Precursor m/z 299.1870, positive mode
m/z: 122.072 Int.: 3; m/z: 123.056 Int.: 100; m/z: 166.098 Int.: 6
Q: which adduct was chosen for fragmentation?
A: [M+H]+
Q: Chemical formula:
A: C17H22N4O
Q: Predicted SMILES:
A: Cc1cc(C(=O)NCCN2CCc3ccccc3C2)n(C)n1
Q: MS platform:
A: Bruker timsTOF Pro 2
Q: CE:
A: 60 eV
Q: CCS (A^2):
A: 175.0
